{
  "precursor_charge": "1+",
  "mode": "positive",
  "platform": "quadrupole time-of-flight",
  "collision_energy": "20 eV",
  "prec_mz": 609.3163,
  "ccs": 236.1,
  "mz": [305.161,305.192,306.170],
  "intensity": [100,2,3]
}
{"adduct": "[2M+H]+", "formula": "C15H20N4O3", "precursor_ion": "C30H41N8O6+", "fragments": "305.161 C15H21N4O3+"}
